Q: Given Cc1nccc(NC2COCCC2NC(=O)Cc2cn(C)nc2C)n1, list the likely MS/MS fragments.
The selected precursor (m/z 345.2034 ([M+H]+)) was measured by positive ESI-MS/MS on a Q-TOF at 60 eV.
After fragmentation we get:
192.1137 4 C10H14N3O+
174.1028 6 C10H12N3+
164.0824 8 C8H10N3O+
162.1034 12 C9H12N3+
160.0874 2 C9H10N3+
146.0719 3 C8H8N3+
137.0711 2 C7H9N2O+
136.0876 14 C7H10N3+
134.0724 4 C7H8N3+
122.0718 17 C6H8N3+
121.0762 2 C7H9N2+
110.0730 38 C5H8N3+
109.0767 100 C6H9N2+
100.0763 3 C5H10NO+
95.0611 10 C5H7N2+
94.0530 3 C5H6N2+
93.0454 15 C5H5N2+
83.0497 6 C5H7O+
82.0657 4 C5H8N+
Collision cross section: 185.7
